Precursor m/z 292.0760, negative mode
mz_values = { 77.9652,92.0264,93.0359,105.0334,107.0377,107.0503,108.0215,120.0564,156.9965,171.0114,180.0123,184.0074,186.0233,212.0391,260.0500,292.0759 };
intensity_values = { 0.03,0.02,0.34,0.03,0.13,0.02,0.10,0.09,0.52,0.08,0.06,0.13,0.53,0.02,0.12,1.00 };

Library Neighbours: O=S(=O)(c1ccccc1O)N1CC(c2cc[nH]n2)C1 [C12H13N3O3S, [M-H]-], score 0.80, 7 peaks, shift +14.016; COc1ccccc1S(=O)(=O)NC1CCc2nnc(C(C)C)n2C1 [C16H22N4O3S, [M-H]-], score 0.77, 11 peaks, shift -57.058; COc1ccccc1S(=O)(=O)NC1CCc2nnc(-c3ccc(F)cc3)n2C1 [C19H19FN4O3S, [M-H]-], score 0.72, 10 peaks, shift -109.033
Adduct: [M-H]-
Candidate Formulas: C13H15N3O3S (-0.5 ppm), C7H14F3N3O6 (-0.7 ppm), C12H17ClFNO4 (+0.9 ppm), C13H15F4NS (-9.7 ppm); 44 CHNOPSFCl formulas within 10 ppm
Formula: C13H15N3O3S
Groups: methoxy, sulfonamide, benzene ring, pyrazole
Smiles: C1(c2cc[nH]n2)CN(S(=O)(=O)c2ccccc2OC)C1
Name: 3-[1-(2-methoxybenzenesulfonyl)azetidin-3-yl]-1H-pyrazole
Instrument: Bruker timsTOF Pro 2
Collision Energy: stepped 20/40/60 eV
Ccs: 161.1
